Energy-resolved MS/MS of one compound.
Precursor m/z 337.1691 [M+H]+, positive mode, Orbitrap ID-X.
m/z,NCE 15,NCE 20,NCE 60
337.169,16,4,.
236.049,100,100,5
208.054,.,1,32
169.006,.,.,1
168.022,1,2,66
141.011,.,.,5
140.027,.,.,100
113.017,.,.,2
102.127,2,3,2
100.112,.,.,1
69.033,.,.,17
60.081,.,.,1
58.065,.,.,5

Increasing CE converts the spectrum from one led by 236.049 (C10H10N3O2S+) to one led by 140.027 (C5H6N3S+).
Formula: C16H24N4O2S
Smiles: CC(C)N(C(=O)CSc1ccc(NC(=O)C2CC2)nn1)C(C)C
